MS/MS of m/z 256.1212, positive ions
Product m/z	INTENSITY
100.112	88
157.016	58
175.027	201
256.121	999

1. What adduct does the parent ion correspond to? [M+H]+
2. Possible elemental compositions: C12H18ClN3O (+0.3 ppm), C7H15F2N5O3 (-1.5 ppm), C8H19FN3O3P (-3.5 ppm); 8 CHNOPSFCl formulas within 5 ppm
3. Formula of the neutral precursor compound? C12H18ClN3O
4. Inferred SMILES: CCc1n[nH]c(C(=O)N2CCCCCC2)c1Cl
5. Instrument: Orbitrap ID-X
6. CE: NCE 20%
